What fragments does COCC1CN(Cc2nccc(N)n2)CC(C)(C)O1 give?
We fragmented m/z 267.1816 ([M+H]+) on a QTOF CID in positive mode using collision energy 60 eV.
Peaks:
# Big peaks [above 30% of base peak]
109.0640
# Mid-size peaks [5-30%]
69.0456,81.0455,84.0817,96.0564,98.0970,108.0566,137.0825
# Small peaks [below 5%]
93.0459,135.0668,146.0719,148.0745
